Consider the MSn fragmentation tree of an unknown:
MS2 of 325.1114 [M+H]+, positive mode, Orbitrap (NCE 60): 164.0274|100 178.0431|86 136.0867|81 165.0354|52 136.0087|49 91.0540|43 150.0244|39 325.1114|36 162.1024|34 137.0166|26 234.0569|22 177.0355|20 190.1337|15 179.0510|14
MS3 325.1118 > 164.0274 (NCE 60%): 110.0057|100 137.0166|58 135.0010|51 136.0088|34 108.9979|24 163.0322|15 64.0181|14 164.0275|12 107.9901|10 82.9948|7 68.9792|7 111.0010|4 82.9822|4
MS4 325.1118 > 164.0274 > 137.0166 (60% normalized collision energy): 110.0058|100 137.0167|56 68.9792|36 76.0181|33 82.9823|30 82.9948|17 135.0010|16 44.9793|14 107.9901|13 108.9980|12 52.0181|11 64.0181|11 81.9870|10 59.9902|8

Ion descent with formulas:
C17H17N4OS+ -(C10H11NO)-> C7H6N3S+ -(CHN)-> C6H5N2S+
{"formula": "C17H16N4OS", "smiles": "O=C1CN(c2ncnc3ccsc23)CCN1Cc1ccccc1"}
